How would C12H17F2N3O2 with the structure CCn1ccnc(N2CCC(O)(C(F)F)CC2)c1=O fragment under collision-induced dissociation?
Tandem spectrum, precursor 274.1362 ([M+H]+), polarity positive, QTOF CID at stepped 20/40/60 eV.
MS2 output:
> 274.1371[100]
> 152.0822[35]
> 124.0512[15]
> 256.1261[14]
> 97.0404[8]
> 228.0947[7]
> 188.0824[4]
> 180.0571[4]
> 69.0454[4]
> 176.0822[3]
> 205.1214[3]
Collision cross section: 159.7
